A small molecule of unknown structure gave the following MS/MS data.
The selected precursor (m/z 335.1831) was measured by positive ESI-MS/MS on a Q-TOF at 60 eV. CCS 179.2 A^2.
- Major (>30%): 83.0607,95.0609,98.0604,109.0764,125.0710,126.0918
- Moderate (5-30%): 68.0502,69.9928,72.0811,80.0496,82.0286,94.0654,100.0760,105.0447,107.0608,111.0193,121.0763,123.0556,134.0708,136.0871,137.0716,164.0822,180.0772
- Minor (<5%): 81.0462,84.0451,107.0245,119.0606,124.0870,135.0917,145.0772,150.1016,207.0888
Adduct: [M+H]+
Formula: C15H22N6O3
Smiles: C1COC(CNC(=O)c2nonc2C)C(c2ccnn2C)N1CC
